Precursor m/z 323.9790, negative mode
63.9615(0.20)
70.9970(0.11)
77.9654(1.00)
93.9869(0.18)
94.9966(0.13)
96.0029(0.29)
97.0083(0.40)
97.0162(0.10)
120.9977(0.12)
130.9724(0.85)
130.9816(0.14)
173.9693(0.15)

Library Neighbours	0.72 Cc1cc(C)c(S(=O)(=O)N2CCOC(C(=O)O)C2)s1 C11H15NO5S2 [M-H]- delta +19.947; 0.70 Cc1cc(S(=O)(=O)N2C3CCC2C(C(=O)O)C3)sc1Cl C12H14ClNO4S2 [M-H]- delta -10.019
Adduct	[M-H]-
Candidate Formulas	C8H9ClFN5O2S2 (-2.3 ppm), C9H5ClN7O3P (-5.3 ppm), C10H12ClNO5S2 (+5.3 ppm), C16H4FNO4S (+5.4 ppm), C17H5F2NS2 (+9.6 ppm); 80 CHNOPSFCl formulas within 10 ppm
Formula	C10H12ClNO5S2
Fragments	130.9724 C5H4ClS-, 96.0029 C5H4S-, 93.9869 C5H2S-, 77.9654 NO2S-, 63.9615 O2S-
Smiles	C1COC(C(=O)O)CN1S(=O)(=O)c1cc(C)c(Cl)s1
Instrument	Bruker timsTOF Pro 2
Collision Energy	60 eV
Ccs	161.4
